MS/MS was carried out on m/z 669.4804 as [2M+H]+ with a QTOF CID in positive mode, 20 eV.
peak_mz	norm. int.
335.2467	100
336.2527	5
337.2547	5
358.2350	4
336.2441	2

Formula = C18H30N4O2
Precursor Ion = C36H61N8O4+
